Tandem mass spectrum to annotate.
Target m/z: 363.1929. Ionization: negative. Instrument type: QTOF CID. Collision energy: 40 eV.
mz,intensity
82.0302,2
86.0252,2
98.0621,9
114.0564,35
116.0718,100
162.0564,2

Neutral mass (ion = [M+HCOO]-): 363.1929 - 44.9982 = 318.1947 Da.
Taking C18H26N2O3 from the 17 candidates at 10 ppm (+1.1 ppm error, RDBE 7).
Which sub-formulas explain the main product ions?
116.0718 C5H10NO2-, loss of C14H17NO3
114.0564 C5H8NO2-, loss of C14H19NO3
98.0621 C5H8NO-, loss of C14H19NO4
Proposed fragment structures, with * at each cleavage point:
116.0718 *N1CC(O)CC1CO
114.0564 *N1CC(O)CC1CO
Result: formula C18H26N2O3, SMILES O=C(NC1CCCC(c2ccccc2)C1)N1CC(O)CC1CO
